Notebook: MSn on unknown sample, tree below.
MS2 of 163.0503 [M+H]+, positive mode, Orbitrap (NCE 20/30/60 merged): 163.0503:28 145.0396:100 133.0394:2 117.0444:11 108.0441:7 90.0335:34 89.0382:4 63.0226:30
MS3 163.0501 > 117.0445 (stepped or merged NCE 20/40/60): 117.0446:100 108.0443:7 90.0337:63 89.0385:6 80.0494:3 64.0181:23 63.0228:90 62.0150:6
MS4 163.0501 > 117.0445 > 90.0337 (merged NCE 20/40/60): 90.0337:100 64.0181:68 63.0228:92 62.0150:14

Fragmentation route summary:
C8H7N2O2+ -(CH2O2)-> C7H5N2+ -(CHN)-> C6H4N+
- Formula: C8H6N2O2
- Assigned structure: O=C(O)c1ccc2cccnn12
